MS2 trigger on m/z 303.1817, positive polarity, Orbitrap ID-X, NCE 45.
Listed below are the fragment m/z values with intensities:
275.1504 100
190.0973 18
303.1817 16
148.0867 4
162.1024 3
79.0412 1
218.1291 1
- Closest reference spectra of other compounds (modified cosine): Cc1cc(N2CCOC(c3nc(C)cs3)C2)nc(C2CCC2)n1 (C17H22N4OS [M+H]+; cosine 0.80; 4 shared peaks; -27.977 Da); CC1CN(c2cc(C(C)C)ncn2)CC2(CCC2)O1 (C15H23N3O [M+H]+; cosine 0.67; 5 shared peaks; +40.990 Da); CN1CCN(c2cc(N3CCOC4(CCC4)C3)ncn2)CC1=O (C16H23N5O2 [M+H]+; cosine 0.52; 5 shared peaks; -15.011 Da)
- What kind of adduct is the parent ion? [M+H]+
- Suggest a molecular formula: C16H22N4O2
- NEUTRAL_LOSSES: C2H4 (ethylene) to 275.1504
- Report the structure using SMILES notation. C1CC1NC(=O)C1CN(c2cc(C3CCC3)ncn2)CCO1
